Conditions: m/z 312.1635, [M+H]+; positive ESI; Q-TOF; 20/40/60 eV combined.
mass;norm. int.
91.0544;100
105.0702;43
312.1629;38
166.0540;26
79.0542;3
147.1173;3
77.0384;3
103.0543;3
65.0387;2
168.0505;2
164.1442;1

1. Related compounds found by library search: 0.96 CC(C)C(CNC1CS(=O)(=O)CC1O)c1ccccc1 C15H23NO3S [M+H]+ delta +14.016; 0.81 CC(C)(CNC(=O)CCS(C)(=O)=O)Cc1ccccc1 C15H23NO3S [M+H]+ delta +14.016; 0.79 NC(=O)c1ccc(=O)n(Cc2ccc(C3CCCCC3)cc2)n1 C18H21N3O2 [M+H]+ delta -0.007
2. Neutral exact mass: 311.1555
3. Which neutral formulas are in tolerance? C16H25NO3S (+2.3 ppm), C13H29NO3S2 (-8.6 ppm), C11H23F2N5OS (-9.4 ppm); 23 CHNOPSFCl formulas within 10 ppm
4. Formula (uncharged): C16H25NO3S
5. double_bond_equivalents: 5
6. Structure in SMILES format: CCCS(=O)(=O)CC(=O)NCC(C)(C)Cc1ccccc1
7. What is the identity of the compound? N-(2,2-dimethyl-3-phenylpropyl)-2-(propane-1-sulfonyl)acetamide
